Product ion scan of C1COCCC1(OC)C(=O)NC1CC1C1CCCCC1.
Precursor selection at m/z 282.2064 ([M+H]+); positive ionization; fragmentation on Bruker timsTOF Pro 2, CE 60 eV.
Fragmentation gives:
67.055	12	C5H7+
70.067	3	C4H8N+
77.039	16	C6H5+
79.055	62	C6H7+
81.071	100	C6H9+
83.050	5	C5H7O+
83.087	2	C6H11+
85.065	75	C5H9O+
93.070	3	C7H9+
95.085	4	C7H11+
97.066	2	C6H9O+
98.061	43	C5H8NO+
115.076	15	C6H11O2+
